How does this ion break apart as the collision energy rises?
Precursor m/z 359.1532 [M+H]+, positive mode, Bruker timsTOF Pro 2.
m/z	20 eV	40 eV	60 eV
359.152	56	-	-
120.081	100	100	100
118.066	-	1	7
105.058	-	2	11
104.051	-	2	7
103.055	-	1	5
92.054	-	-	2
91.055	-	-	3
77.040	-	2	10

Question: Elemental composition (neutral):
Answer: C20H23ClN2O2
Question: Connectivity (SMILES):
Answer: CN(CC(=O)N1CCC(Oc2ccccc2Cl)CC1)c1ccccc1
